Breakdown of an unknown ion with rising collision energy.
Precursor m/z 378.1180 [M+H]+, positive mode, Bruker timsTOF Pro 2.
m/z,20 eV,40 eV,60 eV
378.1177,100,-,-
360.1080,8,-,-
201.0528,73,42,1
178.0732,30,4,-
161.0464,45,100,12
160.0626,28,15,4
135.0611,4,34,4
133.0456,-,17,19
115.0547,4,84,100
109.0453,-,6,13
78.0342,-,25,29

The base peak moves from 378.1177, C17H15F3N5O2+, at the lowest energy to 115.0547, C9H7+, at the highest.
{"fragments": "201.0528 C10H8F3O+; 161.0464 C7H5N4O+; 115.0547 C9H7+", "formula": "C17H14F3N5O2", "smiles": "Cn1nnc2c(C(=O)NC3(c4ccc(OC(F)(F)F)cc4)CC3)ccnc21", "name": "3-methyl-N-{1-[4-(trifluoromethoxy)phenyl]cyclopropyl}-3H-[1,2,3]triazolo[4,5-b]pyridine-7-carboxamide"}
